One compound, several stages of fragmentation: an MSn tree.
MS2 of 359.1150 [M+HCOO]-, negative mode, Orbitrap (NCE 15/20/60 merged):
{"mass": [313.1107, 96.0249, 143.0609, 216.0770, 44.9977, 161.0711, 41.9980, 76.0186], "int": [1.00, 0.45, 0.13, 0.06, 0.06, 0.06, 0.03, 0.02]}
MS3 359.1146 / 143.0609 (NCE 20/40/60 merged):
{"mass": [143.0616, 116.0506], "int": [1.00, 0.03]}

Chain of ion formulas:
C17H16FN4O4-, minus C8H9FN2O4 gives C9H7N2-
{"formula": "C16H15FN4O2", "smiles": "O=C1CCCN1c1cncc(CNC(=O)c2cncc(F)c2)c1"}
